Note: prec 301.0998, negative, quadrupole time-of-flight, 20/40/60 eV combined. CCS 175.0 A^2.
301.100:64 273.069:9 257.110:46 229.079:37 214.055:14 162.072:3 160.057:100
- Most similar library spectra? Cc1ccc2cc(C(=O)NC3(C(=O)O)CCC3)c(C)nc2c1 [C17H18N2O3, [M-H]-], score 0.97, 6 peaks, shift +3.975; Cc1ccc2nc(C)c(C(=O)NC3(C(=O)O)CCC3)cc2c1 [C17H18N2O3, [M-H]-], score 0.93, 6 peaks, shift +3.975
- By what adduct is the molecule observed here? [M-H]-
- Give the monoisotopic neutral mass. 302.1067
- Elemental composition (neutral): C16H15FN2O3
- Major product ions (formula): 273.069 C14H10FN2O3-, 257.110 C15H14FN2O-, 229.079 C13H10FN2O-, 214.055 C12H7FN2O-, 160.057 C10H7FN-
- From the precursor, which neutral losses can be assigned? C2H4 (ethylene) to 273.069, CO2 (carbon dioxide) to 257.110
- Which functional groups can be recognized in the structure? carboxylic acid, amide, benzene ring, pyridine, aryl fluoride
- Any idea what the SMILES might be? Cc1nc2cc(F)ccc2cc1C(=O)NC1(C(=O)O)CCC1
